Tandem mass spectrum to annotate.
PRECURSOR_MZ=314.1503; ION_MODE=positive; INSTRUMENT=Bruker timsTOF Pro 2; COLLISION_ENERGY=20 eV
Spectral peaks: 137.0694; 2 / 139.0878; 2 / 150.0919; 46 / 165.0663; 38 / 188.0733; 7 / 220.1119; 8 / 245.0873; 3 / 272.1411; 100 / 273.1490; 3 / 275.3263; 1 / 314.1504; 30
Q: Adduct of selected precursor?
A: [M+H-CH3OH]+
Q: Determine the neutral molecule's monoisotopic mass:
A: 345.1689
Q: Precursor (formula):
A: C17H20N3O3+
Q: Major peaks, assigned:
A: 272.1411 C15H18N3O2+; 165.0663 C8H9N2O2+; 150.0919 C9H12NO+
Q: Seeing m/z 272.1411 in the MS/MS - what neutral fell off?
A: C2H2O
Q: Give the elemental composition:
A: C18H23N3O4
Q: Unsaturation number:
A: 9
Q: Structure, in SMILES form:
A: COCc1ccc(C2CCCN2C(=O)Nc2c(C)ccn(C)c2=O)o1
